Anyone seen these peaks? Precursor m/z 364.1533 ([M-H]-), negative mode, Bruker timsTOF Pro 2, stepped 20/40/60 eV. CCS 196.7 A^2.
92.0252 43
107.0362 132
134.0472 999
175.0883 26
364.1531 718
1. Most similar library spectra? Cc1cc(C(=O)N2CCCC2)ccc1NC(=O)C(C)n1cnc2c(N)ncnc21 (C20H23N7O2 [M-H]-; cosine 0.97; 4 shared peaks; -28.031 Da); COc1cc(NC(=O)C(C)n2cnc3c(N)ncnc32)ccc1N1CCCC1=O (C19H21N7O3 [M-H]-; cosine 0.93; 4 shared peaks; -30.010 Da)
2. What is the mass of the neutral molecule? 365.1600
3. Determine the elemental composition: C18H19N7O2
4. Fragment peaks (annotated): 134.0472 C5H4N5-
5. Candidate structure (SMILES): CC(C(=O)Nc1ccc2c(c1)CCN(C)C2=O)n1cnc2c(N)ncnc21
6. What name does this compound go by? 2-(6-amino-9H-purin-9-yl)-N-(2-methyl-1-oxo-1,2,3,4-tetrahydroisoquinolin-6-yl)propanamide
